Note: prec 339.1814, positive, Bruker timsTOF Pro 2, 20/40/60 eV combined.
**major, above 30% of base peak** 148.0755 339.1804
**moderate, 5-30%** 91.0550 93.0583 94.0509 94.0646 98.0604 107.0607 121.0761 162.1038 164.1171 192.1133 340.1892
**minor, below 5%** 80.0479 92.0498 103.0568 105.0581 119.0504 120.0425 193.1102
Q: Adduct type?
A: [M+H]+
Q: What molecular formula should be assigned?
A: C19H22N4O2
Q: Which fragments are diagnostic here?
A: 91.0550 = benzyl/tropylium
Q: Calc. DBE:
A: 11
Q: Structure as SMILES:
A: O=C(C1NCCOc2ccccc21)N1CCN(c2ccncc2)CC1
